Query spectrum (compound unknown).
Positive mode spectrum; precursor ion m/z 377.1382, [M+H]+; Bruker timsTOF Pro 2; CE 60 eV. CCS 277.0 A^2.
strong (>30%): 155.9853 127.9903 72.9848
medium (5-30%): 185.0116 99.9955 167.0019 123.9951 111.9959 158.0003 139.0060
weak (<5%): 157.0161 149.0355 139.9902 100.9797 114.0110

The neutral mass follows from [M+H]+ as 377.1382 - 1.0073 = 376.1309 Da.
Formula: C18H21ClN4O3, +1.9 ppm, RDBE 10 (one of 127 candidates at 10 ppm).
Subformula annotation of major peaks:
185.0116 C7H6ClN2O2+, loss of C11H16N2O
167.0019 C7H4ClN2O+, loss of C11H18N2O2
155.9853 C6H3ClNO2+, loss of C12H19N3O
127.9903 C5H3ClNO+, loss of C13H19N3O2
123.9951 C6H3ClN+, loss of C12H19N3O3
111.9959 C5H3ClN+, loss of C13H19N3O3
99.9955 C4H3ClN+, loss of C14H19N3O3
Fragment-to-structure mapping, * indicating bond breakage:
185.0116 *CNC(=O)c1cnc(O*)c(Cl)c1
167.0019 *CNC(=O)c1cnc(*)c(Cl)c1
155.9853 *Oc1ncc(C(*)=O)cc1Cl
127.9903 *Oc1ncc(*)cc1Cl
Identity: 5-chloro-6-(cyclohexyloxy)-N-[(3-cyclopropyl-1,2,4-oxadiazol-5-yl)methyl]pyridine-3-carboxamide, C18H21ClN4O3, structure O=C(NCc1nc(C2CC2)no1)c1cnc(OC2CCCCC2)c(Cl)c1.
